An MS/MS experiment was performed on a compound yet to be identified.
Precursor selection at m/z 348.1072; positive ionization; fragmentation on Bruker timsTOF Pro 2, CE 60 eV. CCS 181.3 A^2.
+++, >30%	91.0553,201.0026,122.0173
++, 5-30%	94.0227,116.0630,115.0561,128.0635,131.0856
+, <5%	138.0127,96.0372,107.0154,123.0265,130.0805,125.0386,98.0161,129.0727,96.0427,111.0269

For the [M+H]+ case the neutral comes to 348.1072 - 1.0073 = 347.0999 Da.
Formula: C18H18FNO3S, +2.2 ppm, RDBE 10 (one of 83 candidates at 10 ppm).
Subformula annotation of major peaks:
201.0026 C8H6FO3S+, loss of C10H13N
138.0127 C7H6OS+, loss of C11H13FNO2
131.0856 C10H11+, loss of C8H8FNO3S
122.0173 C7H3FO+, loss of C11H16NO2S
96.0372 C6H5F+, loss of C12H14NO3S
94.0227 C6H3F+, loss of C12H16NO3S
The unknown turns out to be 1-(2-fluoro-5-methanesulfonylbenzoyl)-2-phenylpyrrolidine; its formula is C18H18FNO3S and its SMILES is CS(=O)(=O)c1ccc(F)c(C(=O)N2CCCC2c2ccccc2)c1.
